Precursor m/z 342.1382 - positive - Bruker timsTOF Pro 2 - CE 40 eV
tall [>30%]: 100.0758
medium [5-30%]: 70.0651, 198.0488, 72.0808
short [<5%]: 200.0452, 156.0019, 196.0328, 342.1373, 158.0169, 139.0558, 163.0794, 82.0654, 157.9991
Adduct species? [M+H]+. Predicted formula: C16H21ClFN3O2. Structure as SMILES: CN1CCOC(C(=O)NC2CCN(c3ccc(Cl)c(F)c3)C2)C1. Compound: N-[1-(4-chloro-3-fluorophenyl)pyrrolidin-3-yl]-4-methylmorpholine-2-carboxamide.
